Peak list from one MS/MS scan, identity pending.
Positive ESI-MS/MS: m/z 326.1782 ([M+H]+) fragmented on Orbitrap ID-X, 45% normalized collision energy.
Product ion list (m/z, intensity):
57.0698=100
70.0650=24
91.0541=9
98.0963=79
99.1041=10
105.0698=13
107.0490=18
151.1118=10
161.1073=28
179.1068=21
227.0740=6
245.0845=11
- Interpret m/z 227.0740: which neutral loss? C6H13N
- What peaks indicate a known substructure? 57.0698 = butyl cation
- Empirical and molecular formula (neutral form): C17H27NO3S
- Inferred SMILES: COc1ccc(S(=O)(=O)N2CCCCCC2)cc1C(C)(C)C
